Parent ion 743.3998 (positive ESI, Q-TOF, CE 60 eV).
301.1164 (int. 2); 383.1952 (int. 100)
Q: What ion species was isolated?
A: [2M+Na]+
Q: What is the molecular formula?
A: C20H28N2O4
Q: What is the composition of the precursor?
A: C40H56N4NaO8+
Q: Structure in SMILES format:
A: C1CCC(Oc2cc(C(=O)N3CCOC4(CCCOC4)C3)ccn2)CC1
